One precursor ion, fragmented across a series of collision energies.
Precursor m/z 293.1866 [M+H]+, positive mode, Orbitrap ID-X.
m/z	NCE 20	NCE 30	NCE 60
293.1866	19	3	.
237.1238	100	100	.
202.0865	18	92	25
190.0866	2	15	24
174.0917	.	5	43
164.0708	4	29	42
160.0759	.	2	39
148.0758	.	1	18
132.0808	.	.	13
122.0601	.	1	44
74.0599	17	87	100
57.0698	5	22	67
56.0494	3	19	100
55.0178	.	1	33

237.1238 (C12H17N2O3+) dominates at low energy and 74.0599 (C3H8NO+) at high energy.
{"fragments": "237.1238 C12H17N2O3+, 202.0865 C12H12NO2+, 190.0866 C11H12NO2+, 174.0917 C11H12NO+, 164.0708 C9H10NO2+, 160.0759 C10H10NO+, 148.0758 C9H10NO+, 132.0808 C9H10N+", "formula": "C16H24N2O3", "smiles": "CC(C)(C)NCC(O)COc1cccc2c1CCC(=O)N2", "name": "Carteolol"}
